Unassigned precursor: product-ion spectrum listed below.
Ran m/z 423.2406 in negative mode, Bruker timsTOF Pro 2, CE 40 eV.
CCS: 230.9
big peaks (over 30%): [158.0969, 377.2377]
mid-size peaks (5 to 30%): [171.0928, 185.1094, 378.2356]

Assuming [M+HCOO]-, subtracting the adduct gives 423.2406 - 44.9982 = 378.2424 Da for the neutral.
Within 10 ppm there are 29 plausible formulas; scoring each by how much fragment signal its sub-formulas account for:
C23H30N4O +1.2 ppm, 100%
C20H31FN4O2 -1.9 ppm, 100%
C21H35N2O2P -3.2 ppm, 100%
Tied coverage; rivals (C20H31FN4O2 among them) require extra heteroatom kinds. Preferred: C23H30N4O, +1.2 ppm, RDBE 11.
Going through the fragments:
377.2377 C23H29N4O-, loss of formic acid from the adduct (CH2O2)
185.1094 C12H13N2-, loss of C12H18N2O3
171.0928 C11H11N2-, loss of C13H20N2O3
158.0969 C11H12N-, loss of C13H19N3O3
Product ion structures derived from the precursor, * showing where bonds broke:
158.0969 *NC1CC(C)(C)c2ccccc21
Verdict: 3-(3,3-dimethyl-2,3-dihydro-1H-inden-1-yl)-1-{[1-(pyridin-4-yl)piperidin-4-yl]methyl}urea, formula C23H30N4O, SMILES c12ccccc1C(NC(=O)NCC1CCN(c3ccncc3)CC1)CC2(C)C.
Note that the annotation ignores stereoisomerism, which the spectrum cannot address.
